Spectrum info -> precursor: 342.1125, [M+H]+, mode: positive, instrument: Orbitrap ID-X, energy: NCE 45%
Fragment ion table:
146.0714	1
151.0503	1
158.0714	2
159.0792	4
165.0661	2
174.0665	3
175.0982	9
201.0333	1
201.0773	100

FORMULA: C17H16ClN5O
SMILES: c1(CNC(=O)NCc2cccc(Cl)c2)ccnc(-n2ccnc2)c1
